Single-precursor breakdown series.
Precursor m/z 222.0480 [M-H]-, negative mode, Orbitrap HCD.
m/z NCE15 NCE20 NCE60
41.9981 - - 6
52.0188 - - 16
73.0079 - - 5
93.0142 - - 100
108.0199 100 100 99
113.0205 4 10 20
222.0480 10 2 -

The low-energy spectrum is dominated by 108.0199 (C4H2N3O-), the high-energy spectrum by 93.0142 (C6H2F-).
fragments	113.0205 C6H3F2-, 108.0199 C4H2N3O-, 93.0142 C6H2F-, 52.0188 C3H2N-
formula	C10H7F2N3O
smiles	O=C(Nc1ccn[nH]1)c1c(F)cccc1F
name	CRAC intermediate 1
